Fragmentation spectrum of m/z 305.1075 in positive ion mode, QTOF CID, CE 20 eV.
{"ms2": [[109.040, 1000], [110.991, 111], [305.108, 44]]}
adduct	[M+H]+
formula	C14H16N4O2S
smiles	c1cscc1C(=O)N1CCN(C(=O)c2cnn(C)c2)CC1
